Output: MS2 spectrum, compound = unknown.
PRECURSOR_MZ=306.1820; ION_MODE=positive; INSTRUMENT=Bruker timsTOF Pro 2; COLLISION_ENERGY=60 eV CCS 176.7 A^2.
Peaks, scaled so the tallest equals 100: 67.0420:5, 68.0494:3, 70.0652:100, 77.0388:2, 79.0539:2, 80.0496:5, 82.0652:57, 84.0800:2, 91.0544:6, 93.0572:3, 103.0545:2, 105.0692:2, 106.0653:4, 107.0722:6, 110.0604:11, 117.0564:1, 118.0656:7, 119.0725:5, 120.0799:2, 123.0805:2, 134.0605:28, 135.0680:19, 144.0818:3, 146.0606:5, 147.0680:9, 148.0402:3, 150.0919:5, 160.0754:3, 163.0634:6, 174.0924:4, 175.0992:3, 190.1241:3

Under [M+H]+, neutral M equals 306.1820 - 1.0073 = 305.1747 Da.
The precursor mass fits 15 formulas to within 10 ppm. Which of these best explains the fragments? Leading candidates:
C16H23N3O3 +2.6 ppm, 99%
C14H20FN7 -5.6 ppm, 91%
C10H24N7O2P +5.9 ppm, 83%
C9H20FN9O2 +7.6 ppm, 86%
C16H23N3O3 explains m/z 163.0634 as C9H9NO2+, a fragment for which C14H20FN7 has no subformula.
C16H23N3O3 accounts for the largest share of fragment intensity and is selected (+2.6 ppm, RDBE 7).
Consistent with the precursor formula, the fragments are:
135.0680 C8H9NO+, loss of C8H15N2O2
134.0605 C8H8NO+, loss of C8H16N2O2
110.0604 C6H8NO+, loss of C10H16N2O2
82.0652 C5H8N+, loss of C11H16N2O3
70.0652 C4H8N+, loss of C12H16N2O3; pyrrolinium (proline/pyrrolidine immonium)
Each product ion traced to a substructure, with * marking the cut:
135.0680 *Nc1cc(C)ccc1OC
134.0605 *Nc1cc(C)ccc1OC
82.0652 *CN1CCCC1*
70.0652 *C1CCCN1*
Name: 1-{[(2-methoxy-5-methylphenyl)carbamoyl]methyl}-N-methylpyrrolidine-2-carboxamide; Formula: C16H23N3O3; SMILES: CNC(=O)C1CCCN1CC(=O)Nc1cc(C)ccc1OC
